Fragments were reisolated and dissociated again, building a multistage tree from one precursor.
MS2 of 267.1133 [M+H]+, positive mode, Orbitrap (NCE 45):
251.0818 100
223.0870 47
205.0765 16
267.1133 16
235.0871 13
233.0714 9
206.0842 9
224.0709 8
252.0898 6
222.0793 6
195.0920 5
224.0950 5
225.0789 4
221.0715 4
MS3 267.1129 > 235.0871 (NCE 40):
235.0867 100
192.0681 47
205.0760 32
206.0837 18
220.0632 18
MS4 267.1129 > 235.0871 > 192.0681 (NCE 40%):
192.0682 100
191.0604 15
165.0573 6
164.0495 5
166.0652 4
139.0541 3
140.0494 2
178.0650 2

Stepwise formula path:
C16H15N2O2+ -(CH4O)-> C15H11N2O+ -(C2H3O)-> C13H8N2+
1. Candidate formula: C16H14N2O2
2. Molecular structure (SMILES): COc1ccc(C=C(C#N)c2cccnc2)cc1OC
